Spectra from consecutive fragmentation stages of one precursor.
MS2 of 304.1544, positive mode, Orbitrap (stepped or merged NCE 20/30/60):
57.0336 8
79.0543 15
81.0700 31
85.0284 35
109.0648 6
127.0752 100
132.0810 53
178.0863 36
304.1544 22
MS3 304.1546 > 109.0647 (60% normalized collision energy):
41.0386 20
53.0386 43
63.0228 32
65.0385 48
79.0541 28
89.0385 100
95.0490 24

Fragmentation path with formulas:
C17H22NO4+ -(C10H13NO3)-> C7H9O+
adduct: [M+H]+
formula: C17H21NO4
smiles: O=C(O)C1c2ccccc2CCN1C(=O)CCC1CCCO1
